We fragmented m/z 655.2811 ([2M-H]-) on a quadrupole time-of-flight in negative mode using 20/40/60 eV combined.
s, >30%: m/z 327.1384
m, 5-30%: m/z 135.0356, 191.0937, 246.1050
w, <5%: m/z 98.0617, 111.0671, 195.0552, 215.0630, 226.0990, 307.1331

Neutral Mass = 328.1448
Formula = C16H17FN6O
Fragments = 246.1050 C13H13FN3O-; 191.0937 C9H11N4O-; 135.0356 C7H4FN2-
Rdbe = 11
Name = 1-(4-cyano-2-fluorophenyl)-N-methyl-N-[(4H-1,2,4-triazol-3-yl)methyl]pyrrolidine-3-carboxamide
Smiles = CN(Cc1nnc[nH]1)C(=O)C1CCN(c2ccc(C#N)cc2F)C1
